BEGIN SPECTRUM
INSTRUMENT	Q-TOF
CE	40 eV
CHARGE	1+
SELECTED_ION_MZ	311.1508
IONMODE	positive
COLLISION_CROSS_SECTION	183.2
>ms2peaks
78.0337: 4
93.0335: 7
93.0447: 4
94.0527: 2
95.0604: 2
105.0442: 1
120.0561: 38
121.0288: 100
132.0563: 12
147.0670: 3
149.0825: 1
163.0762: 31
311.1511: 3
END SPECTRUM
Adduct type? [M+H]+. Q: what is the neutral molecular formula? C17H18N4O2. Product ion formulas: 163.0762 C10H11O2+; 132.0563 C7H6N3+; 121.0288 C7H5O2+; 120.0561 C6H6N3+; 93.0335 C6H5O+. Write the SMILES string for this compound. N(Cc1nnc2ccccn12)C(=O)c1ccc(OCCC)cc1.
